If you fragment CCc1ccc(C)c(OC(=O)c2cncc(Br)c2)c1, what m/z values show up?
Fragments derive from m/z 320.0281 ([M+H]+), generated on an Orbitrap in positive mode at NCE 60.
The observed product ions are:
- dominant: 156.952 [C5H4BrN+] 173.955 [C5H5BrNO+] 183.939 [C6H3BrNO+] 155.944 [C5H3BrN+] 188.942
- intermediate: 121.065 [C8H9O+] 91.054 [C7H7+] 201.950 [C6H5BrNO2+] 78.034 [C5H4N+]
- minor: 320.029 [C15H15BrNO2+]
